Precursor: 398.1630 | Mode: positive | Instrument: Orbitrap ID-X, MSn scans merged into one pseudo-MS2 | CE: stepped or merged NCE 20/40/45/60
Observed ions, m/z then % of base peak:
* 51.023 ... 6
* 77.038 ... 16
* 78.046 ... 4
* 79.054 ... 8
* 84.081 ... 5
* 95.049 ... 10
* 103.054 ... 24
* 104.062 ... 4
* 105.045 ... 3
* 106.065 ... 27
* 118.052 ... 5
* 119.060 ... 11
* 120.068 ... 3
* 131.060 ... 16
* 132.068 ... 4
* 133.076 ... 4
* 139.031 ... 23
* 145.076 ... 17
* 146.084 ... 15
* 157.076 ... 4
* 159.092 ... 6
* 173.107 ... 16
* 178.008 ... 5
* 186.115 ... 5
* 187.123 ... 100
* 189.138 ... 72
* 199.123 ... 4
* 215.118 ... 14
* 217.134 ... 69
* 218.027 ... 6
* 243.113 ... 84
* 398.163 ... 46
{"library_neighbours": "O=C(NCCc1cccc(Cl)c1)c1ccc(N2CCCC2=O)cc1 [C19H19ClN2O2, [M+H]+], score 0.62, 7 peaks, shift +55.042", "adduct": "[M+H]+", "candidate_formulas": "C22H24ClN3O2 (0.0 ppm), C21H24N3O3P (+0.5 ppm), C14H27F4NO5S (+2.8 ppm), C15H21ClFN9O (+3.9 ppm), C10H26F3N7O2S2 (+4.0 ppm); 52 CHNOPSFCl formulas within 5 ppm", "formula": "C22H24ClN3O2", "fragments": "243.113 C14H15N2O2+; 217.134 C13H17N2O+; 189.138 C12H17N2+; 187.123 C12H15N2+; 145.076 C9H9N2+; 139.031 C8H8Cl+; 106.065 C7H8N+; 103.054 C8H7+", "smiles": "Clc1ccc(CCNC(=O)c2ccc3c(c2)N(C)C(=O)C2CCCCN32)cc1", "name": "N-[2-(4-CHLOROPHENYL)ETHYL]-5-METHYL-6-OXO-5H,6H,6AH,7H,8H,9H,10H-PYRIDO[1,2-A]QUINOXALINE-3-CARBOXAMIDE"}
